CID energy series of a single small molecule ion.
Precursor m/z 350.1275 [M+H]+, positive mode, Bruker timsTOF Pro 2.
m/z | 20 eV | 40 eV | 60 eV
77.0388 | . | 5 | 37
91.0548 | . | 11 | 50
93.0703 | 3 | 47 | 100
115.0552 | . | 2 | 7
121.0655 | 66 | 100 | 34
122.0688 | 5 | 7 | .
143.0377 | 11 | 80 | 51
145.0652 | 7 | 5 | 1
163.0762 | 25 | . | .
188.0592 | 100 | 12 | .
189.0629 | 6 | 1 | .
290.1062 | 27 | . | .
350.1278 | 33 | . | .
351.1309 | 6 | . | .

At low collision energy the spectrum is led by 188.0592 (C7H11ClN3O+); at high energy, 93.0703 (C7H9+) takes over.
- Composition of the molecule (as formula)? C17H20ClN3O3
- SMILES: Cc1ccccc1C(CC(=O)O)NC(=O)Cn1nc(C)c(Cl)c1C
